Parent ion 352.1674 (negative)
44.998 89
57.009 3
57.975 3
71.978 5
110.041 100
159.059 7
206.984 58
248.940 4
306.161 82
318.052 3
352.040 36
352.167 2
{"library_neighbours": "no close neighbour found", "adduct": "[M+HCOO]-", "candidate_formulas": "C16H22FN3O2 (-1.3 ppm), C19H21N3O (+2.4 ppm), C9H22FN9S (-3.6 ppm); 9 CHNOPSFCl formulas within 5 ppm", "formula": "C16H22FN3O2", "precursor_ion": "C17H23FN3O4-", "neutral_losses": "CH2O2 (formic acid from the adduct) to 306.161", "smiles": "O=C(Nc1ccccc1F)NC1CCN(C2CCOCC2)C1", "instrument": "Orbitrap ID-X", "collision_energy": "merged NCE 15/20/60"}
